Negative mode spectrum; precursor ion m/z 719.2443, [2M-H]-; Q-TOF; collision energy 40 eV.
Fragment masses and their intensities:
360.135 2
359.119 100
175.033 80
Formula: C17H20N4O3S
Fragments: 359.119 C17H19N4O3S-
